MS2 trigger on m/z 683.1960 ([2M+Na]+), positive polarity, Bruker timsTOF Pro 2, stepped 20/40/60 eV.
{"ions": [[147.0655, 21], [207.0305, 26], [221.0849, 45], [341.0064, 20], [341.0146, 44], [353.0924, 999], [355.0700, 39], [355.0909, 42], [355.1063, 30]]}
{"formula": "C17H18N2O3S"}
